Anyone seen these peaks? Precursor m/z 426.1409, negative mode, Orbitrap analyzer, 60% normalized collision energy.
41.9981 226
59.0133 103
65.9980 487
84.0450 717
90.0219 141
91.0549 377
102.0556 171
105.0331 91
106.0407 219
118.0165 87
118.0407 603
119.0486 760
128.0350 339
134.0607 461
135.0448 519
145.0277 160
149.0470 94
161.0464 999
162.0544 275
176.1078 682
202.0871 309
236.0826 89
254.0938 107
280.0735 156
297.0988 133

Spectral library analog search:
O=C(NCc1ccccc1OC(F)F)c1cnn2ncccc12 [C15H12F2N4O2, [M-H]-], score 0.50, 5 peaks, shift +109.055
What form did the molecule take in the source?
[M-H]-
Suggest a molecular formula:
C20H21N5O6
What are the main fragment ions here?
176.1078 C11H14NO-, 161.0464 C7H5N4O-, 119.0486 C6H5N3-, 118.0407 C6H4N3-, 84.0450 C4H6NO-
Identify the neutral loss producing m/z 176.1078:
C9H6N4O5
Are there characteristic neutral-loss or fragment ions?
41.9981 = cyanate
SMILES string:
NC1=NC(=O)C2C(CCc3ccc(C(=O)NC(CCC(=O)O)C(=O)O)cc3)=CN=C2N1
Proposed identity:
Pemetrexed (disodium hemipenta
